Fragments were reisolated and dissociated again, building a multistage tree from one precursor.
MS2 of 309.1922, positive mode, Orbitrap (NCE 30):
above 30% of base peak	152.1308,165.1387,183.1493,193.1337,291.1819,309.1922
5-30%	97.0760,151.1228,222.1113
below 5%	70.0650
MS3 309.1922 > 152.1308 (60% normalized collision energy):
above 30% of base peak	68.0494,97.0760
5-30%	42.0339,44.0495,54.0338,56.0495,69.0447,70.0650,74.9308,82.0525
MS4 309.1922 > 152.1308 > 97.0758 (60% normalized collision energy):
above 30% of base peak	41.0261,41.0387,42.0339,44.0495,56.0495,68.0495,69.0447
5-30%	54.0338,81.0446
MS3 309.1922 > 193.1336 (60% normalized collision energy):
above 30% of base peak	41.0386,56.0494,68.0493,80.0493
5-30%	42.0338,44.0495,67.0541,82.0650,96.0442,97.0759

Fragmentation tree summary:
C15H25N4O3+ -(C6H9N2O3)-> C9H16N2+ -(C4H7)-> C5H9N2+
C15H25N4O3+ -(C4H8N2O2)-> C11H17N2O+
Adduct	[M+H]+
Formula	C15H24N4O3
Smiles	Cc1cc(NC(=O)CN2CCN(CC(O)C3CC3)CC2)no1
